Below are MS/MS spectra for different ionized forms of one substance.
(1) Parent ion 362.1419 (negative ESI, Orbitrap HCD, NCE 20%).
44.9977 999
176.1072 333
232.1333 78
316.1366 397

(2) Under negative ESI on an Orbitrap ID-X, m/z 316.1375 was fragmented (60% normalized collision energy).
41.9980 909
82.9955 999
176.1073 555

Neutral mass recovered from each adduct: 317.1437 from 362.1419 as [M+HCOO]-; 317.1448 from 316.1375 as [M-H]-.
1. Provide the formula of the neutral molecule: C18H23NO2S
2. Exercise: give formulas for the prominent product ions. from the [M+HCOO]- precursor, 316.1366 C18H22NO2S-, 232.1333 C14H18NO2-, 176.1072 C11H14NO-
3. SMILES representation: CC(C)(C)c1ccc(C(=O)NCCC(O)c2cccs2)cc1
